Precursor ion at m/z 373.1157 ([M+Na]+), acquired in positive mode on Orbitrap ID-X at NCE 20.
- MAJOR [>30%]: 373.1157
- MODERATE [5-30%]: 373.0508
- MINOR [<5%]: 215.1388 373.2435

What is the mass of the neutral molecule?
350.1267
Possible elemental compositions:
C20H18N2O4 (-0.5 ppm), C9H23FN4O7S (-1.9 ppm), C10H20Cl2N10 (+4.4 ppm), C9H21ClF2N6O4 (-4.6 ppm); 40 CHNOPSFCl formulas within 5 ppm
What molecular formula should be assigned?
C20H18N2O4
Degree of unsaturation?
13
